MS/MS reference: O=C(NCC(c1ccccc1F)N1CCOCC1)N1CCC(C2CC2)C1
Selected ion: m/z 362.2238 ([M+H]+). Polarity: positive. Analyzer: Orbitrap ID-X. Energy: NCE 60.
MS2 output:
peak_mz;I
55.054;12
67.054;76
70.065;13
81.070;18
88.075;10
91.054;5
93.070;24
95.085;100
109.065;4
110.096;6
146.040;5
164.051;14
